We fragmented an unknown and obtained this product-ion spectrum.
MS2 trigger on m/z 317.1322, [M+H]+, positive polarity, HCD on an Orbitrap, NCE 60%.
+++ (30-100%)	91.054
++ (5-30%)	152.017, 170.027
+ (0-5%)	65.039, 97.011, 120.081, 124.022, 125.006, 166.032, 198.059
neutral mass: 316.1245
precursor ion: C17H21N2O2S+
fragments: 170.027 C7H8NO2S+; 152.017 C7H6NOS+; 120.081 C8H10N+; 91.054 C7H7+
diagnostic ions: 91.054 = benzyl/tropylium
formula: C17H20N2O2S
rdbe: 9
class: Organoheterocyclic compounds / Thienopyridines
groups: ester; tertiary amine; aniline nitrogen; benzene ring; thiophene
smiles: CCOC(=O)c1c(N)sc2c1CCN(Cc1ccccc1)C2
name: Tinoridine
